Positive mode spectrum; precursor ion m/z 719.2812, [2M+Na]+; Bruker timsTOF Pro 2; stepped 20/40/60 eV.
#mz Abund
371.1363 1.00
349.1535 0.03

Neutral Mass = 348.1461
Formula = C16H20F4N2O2
Rdbe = 6
